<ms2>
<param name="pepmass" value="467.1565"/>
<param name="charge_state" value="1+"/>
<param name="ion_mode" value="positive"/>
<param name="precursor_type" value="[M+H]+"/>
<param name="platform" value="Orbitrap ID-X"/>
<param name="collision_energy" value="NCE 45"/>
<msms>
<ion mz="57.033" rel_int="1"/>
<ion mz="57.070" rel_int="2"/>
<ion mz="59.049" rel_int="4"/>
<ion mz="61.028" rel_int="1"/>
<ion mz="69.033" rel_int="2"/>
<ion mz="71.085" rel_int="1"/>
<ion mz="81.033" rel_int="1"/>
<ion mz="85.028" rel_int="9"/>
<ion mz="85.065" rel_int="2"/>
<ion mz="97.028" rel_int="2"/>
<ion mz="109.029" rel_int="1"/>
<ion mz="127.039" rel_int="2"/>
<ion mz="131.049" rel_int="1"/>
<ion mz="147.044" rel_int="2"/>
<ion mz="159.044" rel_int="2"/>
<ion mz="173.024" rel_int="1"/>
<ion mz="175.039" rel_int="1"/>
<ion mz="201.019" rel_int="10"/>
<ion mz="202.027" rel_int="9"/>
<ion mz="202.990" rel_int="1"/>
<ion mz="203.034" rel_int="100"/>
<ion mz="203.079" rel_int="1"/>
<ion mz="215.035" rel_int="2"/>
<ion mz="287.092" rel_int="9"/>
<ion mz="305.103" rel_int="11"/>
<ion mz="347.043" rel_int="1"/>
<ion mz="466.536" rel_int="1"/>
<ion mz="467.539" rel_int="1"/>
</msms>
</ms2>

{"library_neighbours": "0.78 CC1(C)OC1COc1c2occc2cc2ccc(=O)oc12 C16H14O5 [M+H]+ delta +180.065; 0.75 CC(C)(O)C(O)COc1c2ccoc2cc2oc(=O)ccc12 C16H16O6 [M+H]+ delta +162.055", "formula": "C22H26O11", "fragments": "305.103 C16H17O6+, 203.034 C11H7O4+, 201.019 C11H5O4+", "smiles": "CC(C)(OC1OC(CO)C(O)C(O)C1O)C(O)COc1c2ccoc2cc2oc(=O)ccc12", "reported_from": "Prangos pabularia"}
